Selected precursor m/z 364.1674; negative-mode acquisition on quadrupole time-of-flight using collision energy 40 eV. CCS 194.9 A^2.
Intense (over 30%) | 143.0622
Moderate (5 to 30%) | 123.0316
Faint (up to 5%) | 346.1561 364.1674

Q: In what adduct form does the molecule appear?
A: [M-H]-
Q: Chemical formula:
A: C21H23N3O3
Q: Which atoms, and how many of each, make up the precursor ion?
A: C21H22N3O3-
Q: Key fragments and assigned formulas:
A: 143.0622 C9H7N2-, 123.0316 C6H5NO2-
Q: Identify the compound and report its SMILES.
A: O=C(Cc1ccoc1)NC1CC(Cn2ccnc2-c2ccccc2)CC1O
